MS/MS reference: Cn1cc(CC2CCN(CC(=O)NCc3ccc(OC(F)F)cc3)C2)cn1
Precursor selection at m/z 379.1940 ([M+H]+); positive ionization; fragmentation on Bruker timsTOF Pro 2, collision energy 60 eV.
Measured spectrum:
  mz=77.039, abundance=6
  mz=80.050, abundance=3
  mz=82.066, abundance=5
  mz=93.058, abundance=6
  mz=94.066, abundance=21
  mz=95.061, abundance=80
  mz=106.065, abundance=3
  mz=107.051, abundance=38
  mz=108.081, abundance=12
  mz=118.066, abundance=3
  mz=119.061, abundance=3
  mz=120.069, abundance=8
  mz=133.076, abundance=15
  mz=135.092, abundance=100
  mz=157.046, abundance=3
  mz=178.135, abundance=4
